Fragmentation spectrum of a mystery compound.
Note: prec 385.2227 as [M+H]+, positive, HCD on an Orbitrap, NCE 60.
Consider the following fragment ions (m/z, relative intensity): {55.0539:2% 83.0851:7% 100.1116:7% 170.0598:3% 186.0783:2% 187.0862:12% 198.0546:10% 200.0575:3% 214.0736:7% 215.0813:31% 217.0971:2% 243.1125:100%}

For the [M+H]+ case the neutral comes to 385.2227 - 1.0073 = 384.2154 Da.
How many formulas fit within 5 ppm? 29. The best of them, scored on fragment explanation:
C16H29ClN8O +0.4 ppm, 91%
C11H26F2N10O3 -0.8 ppm, 89%
C21H28N4O3 -1.9 ppm, 100%
C14H28N10OS -3.7 ppm, 97%
Going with C21H28N4O3 here - most fragments fit it, -1.9 ppm off, RDBE 10.
Going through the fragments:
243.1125 C14H15N2O2+, loss of C7H14N2O
215.0813 C12H11N2O2+, loss of C9H18N2O
214.0736 C12H10N2O2+, loss of C9H19N2O
198.0546 C12H8NO2+, loss of C9H21N3O
187.0862 C11H11N2O+, loss of C10H18N2O2
Observed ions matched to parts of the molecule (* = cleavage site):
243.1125 *CCn1nc(-c2ccc(OCC)cc2)ccc1=O
215.0813 *n1nc(-c2ccc(OCC)cc2)ccc1=O
214.0736 *n1nc(-c2ccc(OCC)cc2)ccc1=O
187.0862 *Cn1nc(-c2ccc(*)cc2)ccc1=O
Conclusion: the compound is CCOc1ccc(-c2ccc(=O)n(CCNC(=O)NC3CCCCC3)n2)cc1, formula C21H28N4O3.
